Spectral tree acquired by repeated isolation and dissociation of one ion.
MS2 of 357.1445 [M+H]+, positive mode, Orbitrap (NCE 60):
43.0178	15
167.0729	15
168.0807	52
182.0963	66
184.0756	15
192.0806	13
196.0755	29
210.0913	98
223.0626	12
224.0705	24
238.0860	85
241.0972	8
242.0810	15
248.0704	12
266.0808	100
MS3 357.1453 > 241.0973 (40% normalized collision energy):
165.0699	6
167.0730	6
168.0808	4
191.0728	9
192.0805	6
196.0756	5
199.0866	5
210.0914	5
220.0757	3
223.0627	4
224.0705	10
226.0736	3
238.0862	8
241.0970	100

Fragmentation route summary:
C19H21N2O5+ -(C5H8O3)-> C14H13N2O2+
1. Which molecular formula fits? C19H20N2O5
2. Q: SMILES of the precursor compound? c12ccccc1C1(C(=O)N2C)C(C(C)=O)=C(C)OC(N)=C1C(=O)OCC
